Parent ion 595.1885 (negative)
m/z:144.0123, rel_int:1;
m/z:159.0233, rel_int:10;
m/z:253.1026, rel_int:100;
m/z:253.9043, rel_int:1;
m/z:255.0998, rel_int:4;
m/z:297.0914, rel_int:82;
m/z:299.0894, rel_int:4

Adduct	[2M-H]-
Formula	C13H18N2O4S
Fragments	297.0914 C13H17N2O4S-, 159.0233 C5H7N2O2S-
Smiles	Cn1cc(S(=O)(=O)NCC2CC=CCC2)cc1C(=O)O
Instrument	Bruker timsTOF Pro 2
Collision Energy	20/40/60 eV combined
Ccs	234.7
